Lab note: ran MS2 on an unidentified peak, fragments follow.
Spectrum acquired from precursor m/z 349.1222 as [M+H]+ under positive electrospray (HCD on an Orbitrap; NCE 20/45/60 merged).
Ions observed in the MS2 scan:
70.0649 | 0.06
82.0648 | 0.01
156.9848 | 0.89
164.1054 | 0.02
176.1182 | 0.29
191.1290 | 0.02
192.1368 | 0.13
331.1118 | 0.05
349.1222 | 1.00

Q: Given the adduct [M+H]+, what is the neutral mass? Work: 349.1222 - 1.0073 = 348.1149 Da.
formula_candidates=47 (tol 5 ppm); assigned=C17H18ClFN4O; error=-1.1 ppm; rdbe=10
How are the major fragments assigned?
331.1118 C17H17ClFN4+, loss of water (H2O)
192.1368 C10H16N4+, loss of C7H3ClFO
176.1182 C10H14N3+, loss of C7H5ClFNO
156.9848 C7H3ClFO+, loss of C10H16N4
70.0649 C4H8N+, loss of C13H11ClFN3O; pyrrolinium (proline/pyrrolidine immonium)
Suggested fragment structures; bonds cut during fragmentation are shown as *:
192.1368 *NCc1cc(C)nc(N2CCCC2)n1
176.1182 *Cc1cc(C)nc(N2CCCC2)n1
156.9848 *C(=O)c1ccc(F)cc1Cl
70.0649 *N1CCCC1
The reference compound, Cc1cc(CNC(=O)c2ccc(F)cc2Cl)nc(N2CCCC2)n1, has the formula C17H18ClFN4O.
